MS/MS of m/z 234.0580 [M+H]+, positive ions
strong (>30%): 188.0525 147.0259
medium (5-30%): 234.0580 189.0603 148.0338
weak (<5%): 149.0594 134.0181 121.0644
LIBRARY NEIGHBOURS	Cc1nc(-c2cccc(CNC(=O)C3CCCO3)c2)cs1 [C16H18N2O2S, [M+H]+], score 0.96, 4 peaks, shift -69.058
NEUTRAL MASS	233.0510
FORMULA	C12H11NO2S
FRAGMENTS	189.0603 C11H11NS+; 188.0525 C11H10NS+
SMILES	Cc1nc(-c2ccc(CC(=O)O)cc2)cs1
INSTRUMENT	Orbitrap ID-X
COLLISION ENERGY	45% (normalized)
